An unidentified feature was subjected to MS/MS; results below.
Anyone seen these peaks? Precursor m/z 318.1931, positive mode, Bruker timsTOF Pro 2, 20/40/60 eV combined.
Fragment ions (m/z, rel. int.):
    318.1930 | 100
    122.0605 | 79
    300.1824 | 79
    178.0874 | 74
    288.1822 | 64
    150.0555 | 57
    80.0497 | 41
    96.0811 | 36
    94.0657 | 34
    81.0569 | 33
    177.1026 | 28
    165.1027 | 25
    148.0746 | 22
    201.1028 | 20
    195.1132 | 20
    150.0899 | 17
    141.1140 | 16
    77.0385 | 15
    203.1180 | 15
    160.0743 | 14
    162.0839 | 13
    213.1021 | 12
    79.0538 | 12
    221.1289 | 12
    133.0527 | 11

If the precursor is [M+H]+, then M = 318.1931 - 1.0073 = 317.1858 Da.
Even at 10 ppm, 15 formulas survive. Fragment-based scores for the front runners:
C13H24FN5O3 -1.6 ppm, 74%
C16H23N5O2 +2.0 ppm, 98%
C11H24ClN9 +4.7 ppm, 74%
Discriminating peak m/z 300.1824: C16H23N5O2 explains as C16H22N5O+; C11H24ClN9 has no candidate.
C16H23N5O2 (+2.0 ppm, RDBE 8) gives the best fit to the product ions.
Diagnostic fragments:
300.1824 C16H22N5O+, loss of water (H2O)
288.1822 C15H22N5O+, loss of formaldehyde (CH2O)
178.0874 C10H12NO2+, loss of C6H12N4
150.0555 C8H8NO2+, loss of C8H16N4
122.0605 C7H8NO+, loss of C9H16N4O
Portions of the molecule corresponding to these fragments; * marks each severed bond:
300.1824 *CCC(NCc1cn(C(C)C)nn1)C(*)c1ccc(OC)nc1
288.1822 *c1ccc(C2OCCC2NCc2cn(C(C)C)nn2)cn1
178.0874 *C1CCOC1c1ccc(OC)nc1
150.0555 *COC(*)c1ccc(OC)nc1
We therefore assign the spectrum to COc1ccc(C2OCCC2NCc2cn(C(C)C)nn2)cn1, a compound of formula C16H23N5O2.
